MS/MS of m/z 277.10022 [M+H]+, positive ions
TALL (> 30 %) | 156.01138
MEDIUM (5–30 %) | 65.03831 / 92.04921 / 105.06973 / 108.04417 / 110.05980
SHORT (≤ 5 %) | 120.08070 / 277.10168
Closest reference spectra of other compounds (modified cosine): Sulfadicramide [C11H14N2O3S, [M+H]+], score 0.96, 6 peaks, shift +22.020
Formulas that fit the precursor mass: C12H18FO4P (+1.0 ppm), C14H16N2O2S (-1.1 ppm), C8H15F3N2O5 (-1.3 ppm), C12H10F2N6 (-2.0 ppm), C9H19F3N2S2 (-4.5 ppm); 20 CHNOPSFCl formulas within 5 ppm
What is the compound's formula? C14H16N2O2S
Fragment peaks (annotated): 156.01138 C6H6NO2S+, 120.08070 C8H10N+, 105.06973 C8H9+, 92.04921 C6H6N+
Annotation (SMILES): c1(S(=O)(=O)NCCc2ccccc2)ccc(N)cc1
Instrument: Orbitrap ID-X
Energy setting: NCE 15/20/60 merged
